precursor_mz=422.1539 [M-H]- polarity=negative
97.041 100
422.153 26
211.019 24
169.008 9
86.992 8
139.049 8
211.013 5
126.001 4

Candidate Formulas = C23H25N3O3S (-1.1 ppm), C31H21NO (-2.7 ppm), C21H30NO4PS (-5.1 ppm), C18H31FNO5PS (-7.8 ppm); 166 CHNOPSFCl formulas within 10 ppm
Formula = C23H25N3O3S
Fragments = 169.008 C6H5N2O2S-; 126.001 C5H4NOS-; 97.041 C4H5N2O-; 86.992 C3H3OS-
Groups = amide; thioether; benzene ring
Smiles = Cc1cc(NC(=O)CSCC(=O)N(C2CC2)C(C)c2cccc3ccccc23)no1
Instrument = Bruker timsTOF Pro 2
Collision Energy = 20 eV
Ccs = 196.2
